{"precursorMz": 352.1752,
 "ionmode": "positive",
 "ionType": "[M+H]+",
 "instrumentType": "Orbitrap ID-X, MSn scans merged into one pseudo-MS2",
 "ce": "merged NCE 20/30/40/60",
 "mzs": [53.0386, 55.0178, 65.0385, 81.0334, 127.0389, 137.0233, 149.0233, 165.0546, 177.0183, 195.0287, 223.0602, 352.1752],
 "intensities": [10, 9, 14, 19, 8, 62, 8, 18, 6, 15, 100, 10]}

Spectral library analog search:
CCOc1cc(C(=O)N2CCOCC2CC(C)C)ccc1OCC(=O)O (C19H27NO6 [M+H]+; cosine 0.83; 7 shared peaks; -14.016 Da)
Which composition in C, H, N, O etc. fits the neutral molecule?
C18H25NO6
What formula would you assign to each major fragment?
223.0602 C11H11O5+; 195.0287 C9H7O5+; 165.0546 C9H9O3+; 137.0233 C7H5O3+; 81.0334 C5H5O+; 65.0385 C5H5+; 55.0178 C3H3O+; 53.0386 C4H5+
Propose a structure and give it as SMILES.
O(CC(=O)O)c1ccc(C(=O)N(C)CC2CCCCO2)cc1OCC
